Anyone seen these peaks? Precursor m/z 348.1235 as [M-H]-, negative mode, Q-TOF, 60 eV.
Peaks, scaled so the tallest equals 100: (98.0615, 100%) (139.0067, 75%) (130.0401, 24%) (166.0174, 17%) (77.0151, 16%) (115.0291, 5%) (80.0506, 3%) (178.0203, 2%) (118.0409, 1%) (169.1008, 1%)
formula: C16H20ClN5O2
name: N-(2-{3-chloropyrazolo[1,5-a]pyrimidin-6-yl}ethyl)-3-(cyclobutylformamido)propanamide
smiles: O=C(CCNC(=O)C1CCC1)NCCc1cnc2c(Cl)cnn2c1
